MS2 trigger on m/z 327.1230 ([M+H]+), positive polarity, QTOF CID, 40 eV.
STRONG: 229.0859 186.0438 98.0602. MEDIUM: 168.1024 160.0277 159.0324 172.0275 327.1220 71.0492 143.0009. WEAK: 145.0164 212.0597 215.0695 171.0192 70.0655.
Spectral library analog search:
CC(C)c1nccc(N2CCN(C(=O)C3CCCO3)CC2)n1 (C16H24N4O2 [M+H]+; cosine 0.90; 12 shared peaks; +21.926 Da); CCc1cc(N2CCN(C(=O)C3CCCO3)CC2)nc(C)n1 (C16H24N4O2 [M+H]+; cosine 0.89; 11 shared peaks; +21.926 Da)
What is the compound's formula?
C14H19ClN4O3
Any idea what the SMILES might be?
COc1ncc(Cl)c(N2CCN(C(=O)C3CCCO3)CC2)n1
